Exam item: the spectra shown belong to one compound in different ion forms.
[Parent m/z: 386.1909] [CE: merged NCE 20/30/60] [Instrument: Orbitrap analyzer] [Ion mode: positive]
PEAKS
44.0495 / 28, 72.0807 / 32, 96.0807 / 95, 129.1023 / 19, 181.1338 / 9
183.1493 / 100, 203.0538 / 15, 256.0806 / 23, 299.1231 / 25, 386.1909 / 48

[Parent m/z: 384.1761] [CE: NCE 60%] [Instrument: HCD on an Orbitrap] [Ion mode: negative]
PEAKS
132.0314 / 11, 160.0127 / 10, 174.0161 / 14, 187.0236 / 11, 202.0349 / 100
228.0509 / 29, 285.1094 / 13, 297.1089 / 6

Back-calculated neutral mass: 385.1836 from 386.1909 as [M+H]+; 385.1834 from 384.1761 as [M-H]-.
FORMULA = C16H22F3N7O
FRAGMENTS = from the [M+H]+ precursor, 299.1231 C12H14F3N6+; 183.1493 C10H19N2O+; 96.0807 C6H10N+; 72.0807 C4H10N+; 44.0495 C2H6N+
SMILES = CCCNC(=O)CN1CCC(Nc2cc(C(F)(F)F)nc3ncnn23)CC1
